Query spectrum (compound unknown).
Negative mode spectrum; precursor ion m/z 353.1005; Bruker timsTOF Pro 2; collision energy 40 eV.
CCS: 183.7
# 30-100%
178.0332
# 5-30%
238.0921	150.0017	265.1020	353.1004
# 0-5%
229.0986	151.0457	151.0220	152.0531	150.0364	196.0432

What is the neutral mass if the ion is [M-H]-? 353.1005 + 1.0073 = 354.1078 Da.
formula_candidates=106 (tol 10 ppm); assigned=C16H22N2O3S2; error=+1.7 ppm; rdbe=7
Subformula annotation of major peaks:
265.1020 C13H17N2O2S-, loss of C3H4OS
238.0921 C12H16NO2S-, loss of C4H5NOS
178.0332 C9H8NOS-, loss of C7H13NO2S
151.0457 C8H9NS-, loss of C8H12NO3S
Give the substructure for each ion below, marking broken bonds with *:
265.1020 *Nc1sc2c(c1C(=O)N1CCOCC1)CCCC2
151.0457 *Nc1sc2c(c1*)CCCC2
Structure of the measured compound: 2-(methylsulfanyl)-N-[3-(morpholine-4-carbonyl)-4,5,6,7-tetrahydro-1-benzothiophen-2-yl]acetamide, C16H22N2O3S2, CSCC(=O)Nc1sc2c(c1C(=O)N1CCOCC1)CCCC2.
